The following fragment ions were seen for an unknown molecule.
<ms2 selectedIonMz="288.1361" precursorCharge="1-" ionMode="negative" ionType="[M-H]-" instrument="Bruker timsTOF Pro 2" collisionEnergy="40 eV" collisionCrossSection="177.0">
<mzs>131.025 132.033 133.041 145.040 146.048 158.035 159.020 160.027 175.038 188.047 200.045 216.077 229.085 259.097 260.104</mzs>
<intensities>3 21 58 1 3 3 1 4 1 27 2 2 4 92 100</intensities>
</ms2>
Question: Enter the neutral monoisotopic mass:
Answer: 289.1426
Question: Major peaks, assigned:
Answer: 260.104 C13H14N3O3-; 259.097 C13H13N3O3-; 133.041 C7H5N2O-
Question: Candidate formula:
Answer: C15H19N3O3
Question: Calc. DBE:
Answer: 8
Question: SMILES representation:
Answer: CCOc1nc2ccc(C(=O)NCC3CCCO3)cc2[nH]1
